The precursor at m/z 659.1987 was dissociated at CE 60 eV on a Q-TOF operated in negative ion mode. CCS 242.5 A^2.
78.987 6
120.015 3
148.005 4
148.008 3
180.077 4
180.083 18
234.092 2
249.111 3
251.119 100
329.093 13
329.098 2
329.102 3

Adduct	[2M-H]-
Formula	C17H18N2O3S
Smiles	CC(NS(C)(=O)=O)C(=O)Nc1ccc2c(c1)Cc1ccccc1-2
